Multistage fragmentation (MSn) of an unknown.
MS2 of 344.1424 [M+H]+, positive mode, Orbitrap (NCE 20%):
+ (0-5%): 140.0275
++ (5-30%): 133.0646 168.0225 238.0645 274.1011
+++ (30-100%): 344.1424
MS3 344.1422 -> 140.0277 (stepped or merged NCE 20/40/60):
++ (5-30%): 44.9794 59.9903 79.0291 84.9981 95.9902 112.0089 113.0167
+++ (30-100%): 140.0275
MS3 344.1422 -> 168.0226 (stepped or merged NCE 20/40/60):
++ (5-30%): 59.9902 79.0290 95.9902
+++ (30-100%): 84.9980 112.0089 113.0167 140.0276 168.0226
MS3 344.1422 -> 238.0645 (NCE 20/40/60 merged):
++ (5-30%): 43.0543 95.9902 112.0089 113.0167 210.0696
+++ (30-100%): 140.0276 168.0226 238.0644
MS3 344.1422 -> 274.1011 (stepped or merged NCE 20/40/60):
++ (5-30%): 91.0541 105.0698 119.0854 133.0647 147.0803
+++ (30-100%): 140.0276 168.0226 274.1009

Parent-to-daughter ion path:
C18H22N3O2S+ -(C13H16O2)-> C5H6N3S+
C18H22N3O2S+ -(C12H16O)-> C6H6N3OS+
C18H22N3O2S+ -(C8H10)-> C10H12N3O2S+
C18H22N3O2S+ -(C4H6O)-> C14H16N3OS+
Question: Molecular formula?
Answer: C18H21N3O2S
Question: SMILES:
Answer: c1(NC(=O)C(C)C)ccc(SCC(=O)c2ccc(C)cc2C)nn1
